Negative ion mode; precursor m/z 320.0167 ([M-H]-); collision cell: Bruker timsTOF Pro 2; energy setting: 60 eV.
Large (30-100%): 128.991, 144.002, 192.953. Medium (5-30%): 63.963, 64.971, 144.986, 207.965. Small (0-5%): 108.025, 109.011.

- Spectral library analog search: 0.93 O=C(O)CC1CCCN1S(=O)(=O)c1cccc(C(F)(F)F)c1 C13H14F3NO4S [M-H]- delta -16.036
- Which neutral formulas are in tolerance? C12H13ClFNO4S (+0.6 ppm), C9H11ClF3NO6 (+4.0 ppm), C11H16NO4PS2 (-5.8 ppm); 85 CHNOPSFCl formulas within 10 ppm
- Which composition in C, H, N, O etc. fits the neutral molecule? C12H13ClFNO4S
- IHD? 6
- In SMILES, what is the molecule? O=C(O)C1CCCN(S(=O)(=O)c2cc(F)cc(Cl)c2)C1
